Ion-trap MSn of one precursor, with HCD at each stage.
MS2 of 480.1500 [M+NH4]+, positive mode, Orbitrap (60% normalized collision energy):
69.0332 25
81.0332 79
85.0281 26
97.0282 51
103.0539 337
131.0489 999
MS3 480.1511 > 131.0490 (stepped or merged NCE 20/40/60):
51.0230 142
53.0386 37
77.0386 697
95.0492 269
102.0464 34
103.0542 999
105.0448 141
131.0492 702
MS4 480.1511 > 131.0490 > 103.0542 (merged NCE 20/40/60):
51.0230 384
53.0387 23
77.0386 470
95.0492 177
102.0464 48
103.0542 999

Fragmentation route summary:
C22H26NO11+ -(C13H19NO10)-> C9H7O+ -(CO)-> C8H7+
formula: C22H22O11
class: Phenylpropanoids and polyketides > Tannins
smiles: c1(O)cc(C(=O)OC2OC(COC(=O)C=Cc3ccccc3)C(O)C(O)C2O)cc(O)c1O
name: 1-O-Galloyl-6-O-cinnamoylglucose
